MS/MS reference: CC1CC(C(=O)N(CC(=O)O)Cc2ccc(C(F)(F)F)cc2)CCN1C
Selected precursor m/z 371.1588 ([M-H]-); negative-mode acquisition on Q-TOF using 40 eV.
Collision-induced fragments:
# mass,I,label
154.1232,30.7,C9H16NO-
159.0424,100.0,C8H6F3-
170.0222,2.8,C8H3F3N-
194.0418,3.2,C10H6F2NO-
214.0494,3.2,C10H7F3NO-
232.0579,12.4,
312.1447,4.9,C16H20F2NO3-
Ion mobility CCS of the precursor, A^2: 213.0
